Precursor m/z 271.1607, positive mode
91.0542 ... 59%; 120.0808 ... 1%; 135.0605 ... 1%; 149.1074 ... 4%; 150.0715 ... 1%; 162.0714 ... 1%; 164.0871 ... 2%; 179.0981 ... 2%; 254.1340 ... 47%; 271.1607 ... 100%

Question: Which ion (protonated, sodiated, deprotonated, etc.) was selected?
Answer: [M+H]+
Question: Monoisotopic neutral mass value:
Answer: 270.1532
Question: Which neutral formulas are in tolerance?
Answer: C17H19FN2 (+0.7 ppm), C8H22N4O6 (-1.9 ppm), C7H17F3N8 (+2.2 ppm), C9H23FN4O2S (+3.1 ppm), C14H20F2N2O (-3.5 ppm)
Question: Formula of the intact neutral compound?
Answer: C17H19FN2
Question: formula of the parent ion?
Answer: C17H20FN2+
Question: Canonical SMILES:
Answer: NC1CN(Cc2ccccc2)CC1c1ccc(F)cc1
Question: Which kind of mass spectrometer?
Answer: Orbitrap ID-X
Question: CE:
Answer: NCE 20%
